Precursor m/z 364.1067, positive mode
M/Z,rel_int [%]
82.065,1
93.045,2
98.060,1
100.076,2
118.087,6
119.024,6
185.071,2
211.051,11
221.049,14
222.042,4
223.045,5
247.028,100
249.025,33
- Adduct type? [M+H]+
- Monoisotopic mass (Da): 363.0986
- Elemental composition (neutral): C17H18ClN3O4
- formula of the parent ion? C17H19ClN3O4+
- Fragmentation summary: 247.028 C12H8ClN2O2+, 221.049 C11H10ClN2O+, 211.051 C12H7N2O2+, 119.024 C6H3N2O+, 118.087 C5H12NO2+
- Unsaturation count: 10
- Structural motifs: alcohol; urea; benzene ring; pyridine; pyrrolidine; aryl chloride
- Deduced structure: O=C(Nc1ccnc(Oc2ccccc2Cl)c1)N1CC(O)CC1CO
- Which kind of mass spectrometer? Bruker timsTOF Pro 2
- Collision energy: 40 eV
- CCS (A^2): 184.1
